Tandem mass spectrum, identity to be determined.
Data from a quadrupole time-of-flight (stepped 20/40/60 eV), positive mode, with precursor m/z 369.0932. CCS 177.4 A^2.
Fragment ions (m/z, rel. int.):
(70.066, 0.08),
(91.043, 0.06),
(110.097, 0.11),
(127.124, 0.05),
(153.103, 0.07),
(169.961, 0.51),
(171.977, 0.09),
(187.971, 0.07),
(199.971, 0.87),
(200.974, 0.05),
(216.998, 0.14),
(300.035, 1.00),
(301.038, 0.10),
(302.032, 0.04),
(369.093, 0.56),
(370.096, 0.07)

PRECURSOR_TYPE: [M+H]+
Formula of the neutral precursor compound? C15H21BrN4O2
Give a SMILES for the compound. COc1ncc(Br)cc1CNC(=O)NCC1CCN1C1CC1
